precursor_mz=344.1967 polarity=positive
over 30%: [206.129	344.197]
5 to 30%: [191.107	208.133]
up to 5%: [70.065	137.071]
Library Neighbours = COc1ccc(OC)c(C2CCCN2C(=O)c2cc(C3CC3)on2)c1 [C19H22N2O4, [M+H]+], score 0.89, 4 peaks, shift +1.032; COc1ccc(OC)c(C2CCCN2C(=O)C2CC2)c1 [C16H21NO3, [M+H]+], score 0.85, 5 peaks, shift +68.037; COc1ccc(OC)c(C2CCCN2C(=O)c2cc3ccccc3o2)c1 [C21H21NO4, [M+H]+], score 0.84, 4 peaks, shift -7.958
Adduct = [M+H]+
Formula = C19H25N3O3
Fragments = 208.133 C12H18NO2+, 206.129 C11H16N3O+, 191.107 C12H15O2+
Groups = methoxy; tertiary amine; benzene ring; pyrrolidine; pyrazole
Smiles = COc1ccc(C2CCCN2Cc2n[nH]c3c2COCC3)c(OC)c1
Instrument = Orbitrap ID-X
Collision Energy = 20% (normalized)
